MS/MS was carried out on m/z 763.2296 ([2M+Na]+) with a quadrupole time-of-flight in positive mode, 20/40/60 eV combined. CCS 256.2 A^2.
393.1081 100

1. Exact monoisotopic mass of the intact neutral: 370.1197
2. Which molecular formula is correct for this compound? C19H19ClN4O2
3. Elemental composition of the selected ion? C38H38Cl2N8NaO4+
